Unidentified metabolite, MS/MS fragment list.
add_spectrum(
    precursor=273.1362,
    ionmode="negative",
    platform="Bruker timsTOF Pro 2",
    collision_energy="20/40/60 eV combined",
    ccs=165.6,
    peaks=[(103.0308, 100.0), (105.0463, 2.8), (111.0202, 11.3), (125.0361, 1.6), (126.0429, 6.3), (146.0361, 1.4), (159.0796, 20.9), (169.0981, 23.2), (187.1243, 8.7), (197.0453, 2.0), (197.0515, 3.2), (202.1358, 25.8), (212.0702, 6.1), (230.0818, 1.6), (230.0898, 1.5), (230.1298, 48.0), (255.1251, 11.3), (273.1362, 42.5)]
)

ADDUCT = [M-H]-
FORMULA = C14H18N4O2
SMILES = c1nc(C(=O)NC(CC)(C(N)=O)C(C)C)ccc1C#N
NAME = 2-[(5-cyanopyridin-2-yl)formamido]-2-ethyl-3-methylbutanamide
